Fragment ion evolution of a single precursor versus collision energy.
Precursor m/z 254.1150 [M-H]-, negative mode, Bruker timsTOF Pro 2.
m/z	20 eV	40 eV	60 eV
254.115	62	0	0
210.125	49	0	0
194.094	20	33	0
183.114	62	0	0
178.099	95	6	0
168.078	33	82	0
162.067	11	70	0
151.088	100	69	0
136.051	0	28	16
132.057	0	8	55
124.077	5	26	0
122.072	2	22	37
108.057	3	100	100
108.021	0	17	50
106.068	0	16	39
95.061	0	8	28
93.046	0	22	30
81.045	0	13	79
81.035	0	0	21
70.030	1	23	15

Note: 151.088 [C8H11N2O-] is the top peak at low CE, replaced by 108.057 [C5H6N3-] once the energy is high.
{"formula": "C11H17N3O4", "name": "2-[4-(3-methoxypropanamido)-1H-pyrazol-1-yl]-2-methylpropanoic acid", "smiles": "COCCC(=O)Nc1cnn(C(C)(C)C(=O)O)c1"}
